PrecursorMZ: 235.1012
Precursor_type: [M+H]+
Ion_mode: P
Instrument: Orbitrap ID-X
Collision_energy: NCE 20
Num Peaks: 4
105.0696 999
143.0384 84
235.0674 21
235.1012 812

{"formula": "C11H14N4S", "fragments": "143.0384 C4H7N4S+, 105.0696 C8H9+", "smiles": "CSc1n[nH]c(NCc2cccc(C)c2)n1"}
